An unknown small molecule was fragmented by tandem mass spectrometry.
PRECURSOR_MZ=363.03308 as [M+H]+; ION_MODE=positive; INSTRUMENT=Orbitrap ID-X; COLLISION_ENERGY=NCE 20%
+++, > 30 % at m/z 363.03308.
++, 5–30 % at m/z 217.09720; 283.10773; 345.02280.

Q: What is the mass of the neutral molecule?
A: 362.0266
Q: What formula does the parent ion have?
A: C16H16BrN2O3+
Q: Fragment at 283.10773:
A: C16H15N2O3+
Q: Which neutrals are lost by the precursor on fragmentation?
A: H2O (water) to 345.02280, BrH (hydrogen bromide) to 283.10773
Q: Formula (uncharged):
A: C16H15BrN2O3
Q: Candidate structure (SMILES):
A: O=C(Nc1cccc(N2CCCCC2=O)c1)c1ccc(Br)o1
